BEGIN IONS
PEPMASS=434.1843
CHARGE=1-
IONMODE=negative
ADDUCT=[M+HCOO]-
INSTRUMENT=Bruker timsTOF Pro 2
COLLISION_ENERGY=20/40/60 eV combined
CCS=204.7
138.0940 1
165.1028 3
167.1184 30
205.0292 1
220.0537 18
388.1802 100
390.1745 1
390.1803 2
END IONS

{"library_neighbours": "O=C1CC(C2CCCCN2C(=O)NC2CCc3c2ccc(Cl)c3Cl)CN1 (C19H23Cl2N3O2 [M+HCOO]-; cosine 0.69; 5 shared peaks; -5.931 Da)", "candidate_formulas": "C10H26F2N9O3P (-0.9 ppm), C21H28ClN3O2 (-2.3 ppm), C13H30Cl2FN7O (-3.1 ppm), C16H31ClF3N3S (-4.7 ppm); 77 CHNOPSFCl formulas within 10 ppm", "formula": "C21H28ClN3O2", "neutral_losses": "CH2O2 (formic acid from the adduct) to 388.1802", "rdbe": "9", "name": "N-[(4-chlorophenyl)(2-methylcyclopropyl)methyl]-2-(5-oxopyrrolidin-3-yl)piperidine-1-carboxamide", "smiles": "CC1CC1C(NC(=O)N1CCCCC1C1CNC(=O)C1)c1ccc(Cl)cc1"}
